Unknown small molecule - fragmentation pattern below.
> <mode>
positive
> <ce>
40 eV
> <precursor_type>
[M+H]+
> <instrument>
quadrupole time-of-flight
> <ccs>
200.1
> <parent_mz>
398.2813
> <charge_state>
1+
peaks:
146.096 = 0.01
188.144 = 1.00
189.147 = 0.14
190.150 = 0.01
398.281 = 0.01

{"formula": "C24H35N3O2", "smiles": "C1CN(C(=O)CN2CCc3c(cccc3C(C)C)C2)CCC1C(=O)N1CCCC1", "name": "2-[5-(propan-2-yl)-1,2,3,4-tetrahydroisoquinolin-2-yl]-1-[4-(pyrrolidine-1-carbonyl)piperidin-1-yl]ethan-1-one"}
